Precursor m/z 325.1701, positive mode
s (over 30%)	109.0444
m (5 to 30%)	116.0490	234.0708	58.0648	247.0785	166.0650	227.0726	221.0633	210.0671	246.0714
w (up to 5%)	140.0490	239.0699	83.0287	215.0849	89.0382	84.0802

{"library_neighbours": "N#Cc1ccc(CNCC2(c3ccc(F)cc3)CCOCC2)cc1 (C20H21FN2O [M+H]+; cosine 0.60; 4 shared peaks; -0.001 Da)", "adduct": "[M+H]+", "neutral_mass": "324.1638", "formula": "C20H21FN2O", "name": "Escitalopram", "smiles": "CN(C)CCCC1(c2ccc(F)cc2)OCc2cc(C#N)ccc21", "instrument": "Orbitrap ID-X", "collision_energy": "NCE 60"}
